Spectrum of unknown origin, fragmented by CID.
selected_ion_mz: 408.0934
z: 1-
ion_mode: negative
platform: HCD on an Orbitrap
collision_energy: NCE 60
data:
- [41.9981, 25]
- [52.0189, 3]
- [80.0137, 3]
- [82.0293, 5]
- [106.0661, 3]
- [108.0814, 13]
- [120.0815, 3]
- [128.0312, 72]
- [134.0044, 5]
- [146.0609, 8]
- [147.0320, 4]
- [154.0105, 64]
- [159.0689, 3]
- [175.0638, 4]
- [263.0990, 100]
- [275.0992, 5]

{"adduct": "[M+Cl]-", "formula": "C19H17F2N3O3", "groups": "amide; ketone; benzene ring; aryl fluoride; alkyne", "smiles": "C#CCNC(=O)C(=O)c1c(C)c(C(=O)Nc2ccc(F)c(F)c2)n(C)c1C", "name": "GLP-26"}
